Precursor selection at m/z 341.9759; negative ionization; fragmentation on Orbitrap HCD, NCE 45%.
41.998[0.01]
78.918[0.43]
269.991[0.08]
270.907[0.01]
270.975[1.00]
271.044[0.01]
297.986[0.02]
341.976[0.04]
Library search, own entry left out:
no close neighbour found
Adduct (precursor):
[M-H]-
Formula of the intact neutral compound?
C16H10BrNO3
Write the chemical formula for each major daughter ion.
270.975 C14H8BrO-; 269.991 C14H9BrN-; 78.918 Br-
Structural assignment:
c1cc(Br)ccc1-c1ccc(C2=C(O)C(=O)NC2=O)cc1
